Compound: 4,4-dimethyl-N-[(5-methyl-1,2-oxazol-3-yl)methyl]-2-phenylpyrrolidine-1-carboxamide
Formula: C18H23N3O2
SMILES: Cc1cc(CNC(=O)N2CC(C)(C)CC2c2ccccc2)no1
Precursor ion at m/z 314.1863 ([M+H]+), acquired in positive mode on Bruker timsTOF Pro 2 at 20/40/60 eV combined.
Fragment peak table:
- 202.1230 (100) [C13H16NO+]
- 91.0547 (99) [C7H7+]
- 117.0702 (66) [C9H9+]
- 113.0712 (46) [C5H9N2O+]
- 159.1172 (30) [C12H15+]
- 314.1866 (19) [C18H24N3O2+]
- 115.0546 (15) [C9H7+]
- 174.1282 (15) [C12H16N+]
- 105.0339 (10) [C7H5O+]
- 145.1015 (7) [C11H13+]
- 160.0761 (6) [C10H10NO+]
- 105.0703 (5) [C8H9+]
- 131.0858 (5) [C10H11+]
- 96.0448 (5) [C5H6NO+]
- 145.0652 (4) [C10H9O+]
- 97.0653 (4) [C6H9O+]
- 176.1436 (4) [C12H18N+]
- 129.0702 (4) [C10H9+]
- 103.0548 (4) [C8H7+]
- 77.0391 (3) [C6H5+]
CCS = 175.6
